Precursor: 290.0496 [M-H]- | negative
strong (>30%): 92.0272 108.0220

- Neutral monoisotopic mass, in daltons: 291.0565
- Possible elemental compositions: C14H13NO4S (+1.2 ppm), C15H6FN5O (+4.3 ppm), C9H13F4NO3S (+5.7 ppm), C7H13F3N3O4P (-9.3 ppm), C11H15Cl2N3O2 (+9.4 ppm); 47 CHNOPSFCl formulas within 10 ppm
- Predicted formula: C14H13NO4S
- Formula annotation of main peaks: 92.0272 C6H4O-
- Proposed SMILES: NC(=O)c1cccc(CS(=O)(=O)c2ccc(O)cc2)c1
- Instrument: Bruker timsTOF Pro 2
- Collision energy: 60 eV
- Collision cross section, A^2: 157.0
